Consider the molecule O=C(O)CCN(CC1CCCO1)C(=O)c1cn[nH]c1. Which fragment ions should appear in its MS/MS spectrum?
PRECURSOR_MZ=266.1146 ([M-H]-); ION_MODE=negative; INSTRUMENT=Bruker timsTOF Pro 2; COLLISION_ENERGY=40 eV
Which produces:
66.0359 | 13%
67.0311 | 100%
109.0395 | 6%
110.0250 | 9%
110.0377 | 26%
167.0848 | 21%
172.0968 | 21%
172.1007 | 10%
194.0931 | 96%
